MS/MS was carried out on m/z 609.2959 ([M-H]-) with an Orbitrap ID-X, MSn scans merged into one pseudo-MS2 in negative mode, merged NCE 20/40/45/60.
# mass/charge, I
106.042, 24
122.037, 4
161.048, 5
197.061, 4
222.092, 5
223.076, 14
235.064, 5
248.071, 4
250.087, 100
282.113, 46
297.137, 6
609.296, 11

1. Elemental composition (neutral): C37H42N2O6
2. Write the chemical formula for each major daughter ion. 297.137 C18H19NO3-, 282.113 C17H16NO3-, 250.087 C16H12NO2-, 223.076 C15H11O2-, 222.092 C15H12NO-, 197.061 C13H9O2-, 161.048 C9H7NO2-, 106.042 C7H6O-
3. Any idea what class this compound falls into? Isoquinolines and derivatives / Benzylisoquinolines
4. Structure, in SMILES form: COc1cc2c(cc1OC)C(Cc1ccc(O)c(Oc3cc4c(cc3OC)CCN(C)C4Cc3ccc(O)cc3)c1)N(C)CC2
5. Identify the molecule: Liensinine
